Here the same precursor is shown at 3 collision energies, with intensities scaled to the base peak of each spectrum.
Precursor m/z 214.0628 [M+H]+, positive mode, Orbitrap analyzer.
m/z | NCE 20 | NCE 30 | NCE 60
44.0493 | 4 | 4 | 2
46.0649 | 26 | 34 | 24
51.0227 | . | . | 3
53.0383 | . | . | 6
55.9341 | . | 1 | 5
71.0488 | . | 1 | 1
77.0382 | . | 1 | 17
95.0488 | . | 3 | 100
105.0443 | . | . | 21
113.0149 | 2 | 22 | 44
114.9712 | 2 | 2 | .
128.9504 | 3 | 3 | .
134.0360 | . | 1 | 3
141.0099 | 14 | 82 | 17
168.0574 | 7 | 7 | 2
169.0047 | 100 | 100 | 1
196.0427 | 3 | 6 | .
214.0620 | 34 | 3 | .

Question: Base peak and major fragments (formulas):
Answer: 169.0047 C8H6ClO2+; 141.0099 C7H6ClO+; 113.0149 C6H6Cl+; 77.0382 C6H5+; 46.0649 C2H8N+
Question: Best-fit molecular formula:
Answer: C10H12ClNO2
Question: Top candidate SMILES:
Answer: CN(C)C(C(=O)O)c1ccc(Cl)cc1
